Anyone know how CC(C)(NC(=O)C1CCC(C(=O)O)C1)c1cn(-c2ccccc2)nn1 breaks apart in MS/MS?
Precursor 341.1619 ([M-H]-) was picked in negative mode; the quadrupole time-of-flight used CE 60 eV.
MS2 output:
- 70.029=56 (C3H4NO-)
- 92.050=341 (C6H6N-)
- 94.066=28 (C6H8N-)
- 95.049=25 (C6H7O-)
- 110.022=28
- 111.080=202 (C7H11O-)
- 112.077=523 (C6H10NO-)
- 116.050=999
- 132.081=30 (C9H10N-)
- 138.056=434 (C7H8NO2-)
- 152.109=80 (C9H14NO-)
- 156.066=191 (C7H10NO3-)
- 156.081=102
- 158.062=42
- 173.107=54
CCS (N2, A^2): 193.6
